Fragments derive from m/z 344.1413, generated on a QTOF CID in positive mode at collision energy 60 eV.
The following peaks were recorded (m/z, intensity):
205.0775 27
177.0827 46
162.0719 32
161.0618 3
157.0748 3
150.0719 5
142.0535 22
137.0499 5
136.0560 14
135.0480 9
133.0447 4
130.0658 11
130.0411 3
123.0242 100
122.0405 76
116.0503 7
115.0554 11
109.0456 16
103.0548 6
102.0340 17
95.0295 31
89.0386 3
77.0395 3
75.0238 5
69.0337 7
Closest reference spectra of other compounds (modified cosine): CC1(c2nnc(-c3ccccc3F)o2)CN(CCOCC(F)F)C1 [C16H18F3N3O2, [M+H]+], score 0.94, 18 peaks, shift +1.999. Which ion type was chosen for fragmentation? [M+H]+. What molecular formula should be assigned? C18H18FN3O3. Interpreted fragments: 205.0775 C11H10FN2O+, 177.0827 C10H10FN2+, 157.0748 C10H9N2+, 137.0499 C7H6FN2+, 109.0456 C7H6F+, 95.0295 C6H4F+, 69.0337 C4H5O+. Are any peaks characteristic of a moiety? 109.0456 = fluorobenzyl. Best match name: 1-{3-[5-(2-fluorophenyl)-1,3,4-oxadiazol-2-yl]-3-methylazetidin-1-yl}-2-(prop-2-yn-1-yloxy)propan-1-one. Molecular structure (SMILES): C#CCOC(C)C(=O)N1CC(C)(c2nnc(-c3ccccc3F)o2)C1.
